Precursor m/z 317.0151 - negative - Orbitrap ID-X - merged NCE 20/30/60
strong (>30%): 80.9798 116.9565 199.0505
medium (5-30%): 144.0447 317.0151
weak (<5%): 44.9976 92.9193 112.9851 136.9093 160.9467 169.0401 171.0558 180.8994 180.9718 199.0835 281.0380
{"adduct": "[M-H]-", "neutral_mass": "318.0230", "precursor_ion": "C15H10ClN2O2S-", "fragments": "199.0505 C11H7N2O2-; 116.9565 C4H2ClS-; 80.9798 C4HS-", "formula": "C15H11ClN2O2S", "rdbe": "11", "groups": "amide; pyridine; furan; thiophene; aryl chloride", "smiles": "O=C(NCc1ccnc(-c2ccco2)c1)c1ccc(Cl)s1"}
